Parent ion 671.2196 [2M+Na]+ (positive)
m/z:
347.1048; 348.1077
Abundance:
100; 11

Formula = C15H20N2O4S
Instrument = Bruker timsTOF Pro 2
Collision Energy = 20 eV
Ccs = 254.0
